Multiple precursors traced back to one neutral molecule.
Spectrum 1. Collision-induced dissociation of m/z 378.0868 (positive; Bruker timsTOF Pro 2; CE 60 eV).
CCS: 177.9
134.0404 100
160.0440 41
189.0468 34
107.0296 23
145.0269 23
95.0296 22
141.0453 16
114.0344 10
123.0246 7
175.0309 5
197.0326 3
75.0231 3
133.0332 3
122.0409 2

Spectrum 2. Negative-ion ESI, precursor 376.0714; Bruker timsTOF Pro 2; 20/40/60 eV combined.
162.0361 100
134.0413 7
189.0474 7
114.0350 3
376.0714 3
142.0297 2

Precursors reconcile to 377.0795 from 378.0868 as [M+H]+; 377.0787 from 376.0714 as [M-H]-.
{"formula": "C18H11F4N3O2", "fragments": "from the [M-H]- precursor, 189.0474 C10H6FN2O-", "smiles": "O=C(Nc1ccccc1C(F)(F)F)c1nn(-c2ccc(F)cc2)ccc1=O"}
